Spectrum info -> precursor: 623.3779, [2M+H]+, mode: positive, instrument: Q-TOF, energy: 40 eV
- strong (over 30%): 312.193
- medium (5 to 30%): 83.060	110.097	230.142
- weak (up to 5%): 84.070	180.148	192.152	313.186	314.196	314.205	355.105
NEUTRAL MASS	311.1858
FORMULA	C16H21N7
FRAGMENTS	312.193 C16H22N7+, 110.097 C7H12N+, 83.060 C4H7N2+
SMILES	C(Nc1nccnc1C#N)C1CCCN(C)C1c1cncn1C
